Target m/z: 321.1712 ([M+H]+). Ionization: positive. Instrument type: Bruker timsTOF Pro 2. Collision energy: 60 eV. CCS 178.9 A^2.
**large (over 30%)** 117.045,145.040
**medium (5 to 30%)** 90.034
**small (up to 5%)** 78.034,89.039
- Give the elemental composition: C19H20N4O
- Give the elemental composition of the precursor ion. C19H21N4O+
- Assigned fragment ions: 145.040 C8H5N2O+; 117.045 C7H5N2+; 78.034 C5H4N+
- What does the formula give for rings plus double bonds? 12
- Which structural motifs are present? amide; tertiary amine; benzene ring; pyridine; piperazine; pyrazole
- Inferred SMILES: CN1CCN(C(=O)c2cnn3ccccc23)C(c2ccccc2)C1
- What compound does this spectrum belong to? 4-methyl-2-phenyl-1-{pyrazolo[1,5-a]pyridine-3-carbonyl}piperazine
